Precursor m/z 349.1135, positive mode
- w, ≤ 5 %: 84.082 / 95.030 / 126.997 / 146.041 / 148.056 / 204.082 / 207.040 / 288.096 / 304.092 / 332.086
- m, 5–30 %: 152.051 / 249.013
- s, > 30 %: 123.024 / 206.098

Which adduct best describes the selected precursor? [M+H]+
What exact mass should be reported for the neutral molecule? 348.1056
Formula: C16H17FN4O2S
What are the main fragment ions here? 206.098 C12H13FNO+, 152.051 C8H7FNO+, 123.024 C7H4FO+, 95.030 C6H4F+
Notes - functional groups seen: amide, benzene ring, piperidine, thiazole, aryl fluoride
Which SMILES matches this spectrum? NC(=O)c1csc(NC2CCN(C(=O)c3ccccc3F)CC2)n1
Record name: 2-{[1-(2-fluorobenzoyl)piperidin-4-yl]amino}-1,3-thiazole-4-carboxamide
Instrument: Bruker timsTOF Pro 2
Collision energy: 40 eV
CCS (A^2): 177.0
